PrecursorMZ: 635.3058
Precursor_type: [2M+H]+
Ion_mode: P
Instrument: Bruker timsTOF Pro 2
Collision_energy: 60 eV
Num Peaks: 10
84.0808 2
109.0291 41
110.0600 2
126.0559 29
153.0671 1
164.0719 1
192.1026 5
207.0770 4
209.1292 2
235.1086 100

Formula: C15H19N5O3
Smiles: Cc1ccc(C(=O)NC2CCN(C(=O)Nc3cn[nH]c3)CC2)o1
